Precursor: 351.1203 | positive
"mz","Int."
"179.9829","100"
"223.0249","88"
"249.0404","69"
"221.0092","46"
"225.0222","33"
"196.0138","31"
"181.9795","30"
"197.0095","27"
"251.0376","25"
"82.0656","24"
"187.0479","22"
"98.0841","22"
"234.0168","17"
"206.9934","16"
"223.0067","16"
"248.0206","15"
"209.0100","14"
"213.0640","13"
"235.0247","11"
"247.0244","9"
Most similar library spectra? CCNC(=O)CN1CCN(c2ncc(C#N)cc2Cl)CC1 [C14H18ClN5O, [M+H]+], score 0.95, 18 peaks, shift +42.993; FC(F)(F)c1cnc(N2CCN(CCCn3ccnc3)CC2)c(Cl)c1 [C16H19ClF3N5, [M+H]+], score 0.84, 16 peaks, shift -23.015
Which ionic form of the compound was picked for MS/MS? [M+H]+
Candidate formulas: C17H22N2O2S2 (+2.2 ppm), C14H15FN6O4 (-2.4 ppm), C14H18ClF3N4O (+2.6 ppm), C14H18N6O3S (-8.8 ppm), C16H21F3O3S (-9.5 ppm); 101 CHNOPSFCl formulas within 10 ppm
Based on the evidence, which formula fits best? C14H18ClF3N4O
Formula, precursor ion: C14H19ClF3N4O+
Give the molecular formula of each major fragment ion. 249.0404 C10H9ClF3N2+, 223.0249 C8H7ClF3N2+, 221.0092 C8H5ClF3N2+, 197.0095 C6H5ClF3N2+, 187.0479 C8H6F3N2+, 179.9829 C6H2ClF3N+, 98.0841 C5H10N2+, 82.0656 C5H8N+
Translate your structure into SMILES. CCNC(=O)CN1CCN(c2ncc(C(F)(F)F)cc2Cl)CC1
Instrument: Bruker timsTOF Pro 2
CE: 60 eV
Collision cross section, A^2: 182.0
